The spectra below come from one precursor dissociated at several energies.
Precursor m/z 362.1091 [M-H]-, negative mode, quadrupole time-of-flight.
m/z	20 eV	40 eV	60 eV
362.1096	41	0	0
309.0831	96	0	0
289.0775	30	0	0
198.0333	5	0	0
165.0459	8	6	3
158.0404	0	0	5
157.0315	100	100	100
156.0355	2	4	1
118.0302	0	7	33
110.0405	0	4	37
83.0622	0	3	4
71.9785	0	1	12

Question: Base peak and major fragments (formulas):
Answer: 309.0831 C13H14FN4O2S-; 289.0775 C13H13N4O2S-; 118.0302 C7H4NO-; 110.0405 C6H5FN-
Question: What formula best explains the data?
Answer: C16H18FN5O2S
Question: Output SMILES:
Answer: CCCn1c(O)nnc1SCC(=O)N(CCC#N)c1ccccc1F
Question: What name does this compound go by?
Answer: N-(2-cyanoethyl)-N-(2-fluorophenyl)-2-[(5-hydroxy-4-propyl-4H-1,2,4-triazol-3-yl)sulfanyl]acetamide
